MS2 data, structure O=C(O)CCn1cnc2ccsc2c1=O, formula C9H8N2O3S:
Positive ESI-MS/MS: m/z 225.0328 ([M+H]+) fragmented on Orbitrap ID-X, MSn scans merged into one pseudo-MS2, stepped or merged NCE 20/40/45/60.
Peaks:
54.034|0.07
64.018|0.15
70.995|0.15
73.028|0.03 "C3H5O2+"
98.006|0.22
110.006|0.05
126.001|0.23
135.001|0.04 "C6H3N2S+"
135.985|0.16 "C6H2NOS+"
153.012|1.00 "C6H5N2OS+"
225.033|0.54 "C9H9N2O3S+"
